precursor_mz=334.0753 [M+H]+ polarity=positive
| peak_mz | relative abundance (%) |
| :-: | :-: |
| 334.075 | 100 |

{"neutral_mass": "333.0680", "formula": "C16H13ClFN3O2", "instrument": "Orbitrap ID-X", "collision_energy": "20% (normalized)"}
